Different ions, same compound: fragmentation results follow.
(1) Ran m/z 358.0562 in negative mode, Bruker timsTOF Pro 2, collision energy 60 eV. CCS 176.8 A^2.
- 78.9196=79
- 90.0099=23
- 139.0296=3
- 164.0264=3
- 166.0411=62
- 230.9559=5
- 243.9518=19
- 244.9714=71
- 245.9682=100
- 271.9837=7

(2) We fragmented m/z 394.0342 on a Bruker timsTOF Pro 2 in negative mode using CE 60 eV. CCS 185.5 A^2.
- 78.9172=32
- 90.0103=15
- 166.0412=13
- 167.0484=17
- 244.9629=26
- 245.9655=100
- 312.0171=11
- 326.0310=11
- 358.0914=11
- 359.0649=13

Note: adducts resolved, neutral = 359.0635 from 358.0562 as [M-H]-; 359.0648 from 394.0342 as [M+Cl]-.
What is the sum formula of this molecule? C17H18BrN3O. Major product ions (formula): from the [M+Cl]- precursor, 359.0649 C17H18BrN3O-; 245.9655 C10H5BrN3-; 166.0412 C10H4N3-; 78.9172 Br-. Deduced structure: CC1(C)CC(Nc2c(C#N)cnc3c(Br)cccc23)CCO1. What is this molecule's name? 8-bromo-4-[(2,2-dimethyloxan-4-yl)amino]quinoline-3-carbonitrile.
